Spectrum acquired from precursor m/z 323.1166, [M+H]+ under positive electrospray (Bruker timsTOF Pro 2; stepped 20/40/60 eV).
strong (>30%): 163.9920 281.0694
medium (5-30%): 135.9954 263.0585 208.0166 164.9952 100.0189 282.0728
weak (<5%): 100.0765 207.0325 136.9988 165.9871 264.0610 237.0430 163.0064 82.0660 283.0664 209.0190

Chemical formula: C16H19ClN2O3. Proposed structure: CC(C)OCC1CN(C(=O)c2cc(C#N)ccc2Cl)CCO1.
